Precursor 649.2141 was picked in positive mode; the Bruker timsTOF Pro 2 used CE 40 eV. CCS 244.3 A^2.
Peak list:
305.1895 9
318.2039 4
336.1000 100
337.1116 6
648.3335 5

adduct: [2M+Na]+
neutral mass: 313.1126
formula: C15H17F2NO4
